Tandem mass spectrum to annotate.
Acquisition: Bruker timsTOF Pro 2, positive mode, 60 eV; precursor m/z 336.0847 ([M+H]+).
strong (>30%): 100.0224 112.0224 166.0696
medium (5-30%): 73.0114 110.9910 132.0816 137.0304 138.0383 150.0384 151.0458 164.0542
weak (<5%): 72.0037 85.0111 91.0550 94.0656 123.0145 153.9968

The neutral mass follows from [M+H]+ as 336.0847 - 1.0073 = 335.0774 Da.
Elemental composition C15H17N3O2S2 (+3.6 ppm, RDBE 9), picked from 86 formulas within 10 ppm.
Proposed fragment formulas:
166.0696 C9H12NS+, loss of C6H6N2O2S
164.0542 C9H10NS+, loss of C6H8N2O2S
151.0458 C8H9NS+, loss of C7H9N2O2S
150.0384 C8H8NS+, loss of C7H10N2O2S
138.0383 C7H8NS+, loss of C8H10N2O2S
137.0304 C7H7NS+, loss of C8H11N2O2S
112.0224 C5H6NS+, loss of C10H12N2O2S
110.9910 C5H3OS+, loss of C10H15N3OS
100.0224 C4H6NS+, loss of C11H12N2O2S
Likely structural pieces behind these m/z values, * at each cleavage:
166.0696 *C1(c2nc(C)cs2)CCCC1
164.0542 *C1(c2nc(C)cs2)CCCC1
151.0458 *c1csc(C2(*)CCCC2)n1
150.0384 *c1csc(C2(*)CCCC2)n1
Formula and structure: C15H17N3O2S2; O=C(N)c1ccc(C(=O)NC2(c3nc(C)cs3)CCCC2)s1
